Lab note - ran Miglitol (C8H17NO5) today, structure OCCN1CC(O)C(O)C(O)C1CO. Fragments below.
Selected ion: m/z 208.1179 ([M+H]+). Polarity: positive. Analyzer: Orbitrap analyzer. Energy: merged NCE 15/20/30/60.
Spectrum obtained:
strong (>30%): 208.1182
medium (5-30%): 45.0334 56.0493 74.0598 146.0811 190.1075
weak (<5%): 58.0649 69.0333 82.0648 86.0598 94.0649 172.0970
